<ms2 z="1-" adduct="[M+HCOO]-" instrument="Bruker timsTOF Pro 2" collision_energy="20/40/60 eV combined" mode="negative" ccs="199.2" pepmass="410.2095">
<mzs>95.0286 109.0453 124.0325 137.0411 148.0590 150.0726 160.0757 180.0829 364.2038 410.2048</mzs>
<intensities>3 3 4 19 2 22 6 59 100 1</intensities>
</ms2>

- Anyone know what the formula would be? C19H28FN3O3
- Best-matching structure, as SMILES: CN(C)C1(CNC(=O)N2CCOC(c3cccc(F)c3)C2)CCOCC1
